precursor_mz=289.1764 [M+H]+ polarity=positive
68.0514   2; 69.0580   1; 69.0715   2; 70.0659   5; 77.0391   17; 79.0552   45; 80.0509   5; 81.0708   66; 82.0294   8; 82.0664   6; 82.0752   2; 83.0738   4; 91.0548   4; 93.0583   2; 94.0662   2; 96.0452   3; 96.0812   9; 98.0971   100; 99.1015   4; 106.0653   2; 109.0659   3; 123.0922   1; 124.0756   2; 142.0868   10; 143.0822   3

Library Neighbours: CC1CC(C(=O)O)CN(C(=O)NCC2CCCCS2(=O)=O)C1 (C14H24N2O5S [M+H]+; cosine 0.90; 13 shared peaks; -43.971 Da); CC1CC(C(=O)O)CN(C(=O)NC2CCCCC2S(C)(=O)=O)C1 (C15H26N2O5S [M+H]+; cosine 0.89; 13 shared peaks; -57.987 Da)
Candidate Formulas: C19H22F2 (+0.6 ppm), C14H28N2S2 (-0.9 ppm), C9H20F4N6 (+2.0 ppm), C13H24N2O5 (+2.1 ppm), C13H24F4O2 (-7.4 ppm); 12 CHNOPSFCl formulas within 10 ppm
Formula: C13H24N2O5
Smiles: C1C(C(=O)O)CC(C)CN1C(=O)NC(COC)COC
Name: 1-[(1,3-dimethoxypropan-2-yl)carbamoyl]-5-methylpiperidine-3-carboxylic acid
Instrument: Bruker timsTOF Pro 2
Collision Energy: 60 eV
Ccs: 162.5
